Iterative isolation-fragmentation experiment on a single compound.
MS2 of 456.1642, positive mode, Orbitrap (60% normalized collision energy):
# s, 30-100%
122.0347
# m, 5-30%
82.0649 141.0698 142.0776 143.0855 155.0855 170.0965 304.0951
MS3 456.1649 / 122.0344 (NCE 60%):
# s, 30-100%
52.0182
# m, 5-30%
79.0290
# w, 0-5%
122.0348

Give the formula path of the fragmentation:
C23H21F3N5O2+, minus C18H17F3N2O gives C5H4N3O+
1. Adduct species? [M+H]+
2. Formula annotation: C23H20F3N5O2
3. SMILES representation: O=C(Nc1cccnn1)N1CCC(=Cc2cccc(Oc3ccc(C(F)(F)F)cn3)c2)CC1
